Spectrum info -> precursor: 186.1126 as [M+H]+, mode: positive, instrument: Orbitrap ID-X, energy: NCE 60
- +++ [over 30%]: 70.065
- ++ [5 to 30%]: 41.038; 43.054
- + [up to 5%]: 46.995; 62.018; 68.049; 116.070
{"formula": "C9H15NO3", "smiles": "C(=O)(O)C1CCCN1C(=O)C(C)C", "name": "1-(2-methylpropanoyl)pyrrolidine-2-carboxylic acid"}
